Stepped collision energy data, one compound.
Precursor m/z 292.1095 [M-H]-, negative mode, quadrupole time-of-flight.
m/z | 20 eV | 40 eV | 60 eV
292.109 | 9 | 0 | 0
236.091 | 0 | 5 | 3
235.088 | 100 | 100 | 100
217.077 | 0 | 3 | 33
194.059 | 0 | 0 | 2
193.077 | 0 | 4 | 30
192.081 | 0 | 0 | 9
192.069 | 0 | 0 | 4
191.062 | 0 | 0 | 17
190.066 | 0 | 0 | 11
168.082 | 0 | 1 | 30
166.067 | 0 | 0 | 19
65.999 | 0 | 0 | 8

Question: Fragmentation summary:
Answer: 235.088 C15H11N2O-, 217.077 C15H9N2-, 193.077 C13H9N2-, 191.062 C13H7N2-
Question: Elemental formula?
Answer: C17H15N3O2
Question: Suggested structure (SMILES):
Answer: CNC(=O)Cc1nc2ccc(-c3ccccc3)cc2c(=O)[nH]1
Question: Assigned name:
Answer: N-methyl-2-(4-oxo-6-phenyl-3,4-dihydroquinazolin-2-yl)acetamide
